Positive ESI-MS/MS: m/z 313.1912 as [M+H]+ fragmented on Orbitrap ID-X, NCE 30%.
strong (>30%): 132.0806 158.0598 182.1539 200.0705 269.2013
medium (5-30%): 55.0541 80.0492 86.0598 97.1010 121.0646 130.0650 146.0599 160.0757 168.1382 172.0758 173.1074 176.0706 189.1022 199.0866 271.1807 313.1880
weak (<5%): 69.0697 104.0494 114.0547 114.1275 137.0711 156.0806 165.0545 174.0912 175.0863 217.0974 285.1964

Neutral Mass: 312.1838
Fragments: 269.2013 C18H25N2+; 200.0705 C12H10NO2+; 173.1074 C11H13N2+; 158.0598 C10H8NO+; 132.0806 C9H10N+
Formula: C19H24N2O2
Groups: amide, benzene ring
Smiles: O=C(CCc1conc1-c1ccccc1)NCC1CCCCC1
Name: N-(CYCLOHEXYLMETHYL)-3-(3-PHENYL-1,2-OXAZOL-4-YL)PROPANAMIDE
